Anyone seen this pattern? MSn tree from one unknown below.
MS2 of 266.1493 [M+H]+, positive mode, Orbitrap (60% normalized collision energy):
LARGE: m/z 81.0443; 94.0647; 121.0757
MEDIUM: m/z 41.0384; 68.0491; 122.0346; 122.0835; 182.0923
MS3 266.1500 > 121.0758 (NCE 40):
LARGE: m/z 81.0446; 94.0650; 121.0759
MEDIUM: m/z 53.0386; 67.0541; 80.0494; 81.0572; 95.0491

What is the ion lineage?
C13H20N3O3+ -(C6H11NO3)-> C7H9N2+
{"formula": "C13H19N3O3", "smiles": "O=C(NOC1CCCCO1)C1CCCn2nccc21"}
